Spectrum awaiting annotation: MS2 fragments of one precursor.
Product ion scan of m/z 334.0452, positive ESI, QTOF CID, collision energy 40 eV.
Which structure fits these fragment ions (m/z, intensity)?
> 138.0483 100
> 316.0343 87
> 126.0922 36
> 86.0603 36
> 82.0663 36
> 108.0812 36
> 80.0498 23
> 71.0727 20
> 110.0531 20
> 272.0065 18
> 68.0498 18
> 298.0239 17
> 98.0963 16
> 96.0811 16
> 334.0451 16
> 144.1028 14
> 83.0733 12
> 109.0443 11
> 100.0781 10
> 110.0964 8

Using [M+H]+, the arithmetic 334.0452 - 1.0073 gives 333.0379 Da for M.
Elemental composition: C13H17BrFNO3, +1.0 ppm, RDBE 5.
Peak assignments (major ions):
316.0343 C13H16BrFNO2+, loss of water (H2O)
138.0483 C8H7FO+, loss of C5H11BrNO2
126.0922 C7H12NO+, loss of C6H6BrFO2
86.0603 C4H8NO+, loss of C9H10BrFO2
82.0663 C5H8N+, loss of C8H10BrFO3
Fragment-to-structure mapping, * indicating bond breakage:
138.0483 *CCOc1cc(*)cc(F)c1
86.0603 *C1CC(O)CN1*
Structure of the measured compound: (3S,5S)-1-[2-(3-bromo-5-fluorophenoxy)ethyl]-5-(hydroxymethyl)pyrrolidin-3-ol, C13H17BrFNO3, OC1CC(CO)N(CCOc2cc(F)cc(Br)c2)C1.
